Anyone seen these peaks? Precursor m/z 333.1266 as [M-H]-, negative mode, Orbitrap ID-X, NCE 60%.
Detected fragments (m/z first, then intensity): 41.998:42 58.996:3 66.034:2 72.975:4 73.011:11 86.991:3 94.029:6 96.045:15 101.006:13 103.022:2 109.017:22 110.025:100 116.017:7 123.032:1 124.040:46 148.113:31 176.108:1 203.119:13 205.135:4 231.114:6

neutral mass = 334.1351
diagnostic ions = 41.998 = cyanate
formula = C17H22N2O3S
rdbe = 8
smiles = O=C1CSC(C)C(=O)N1CC(=O)Nc1ccc(CCCC)cc1
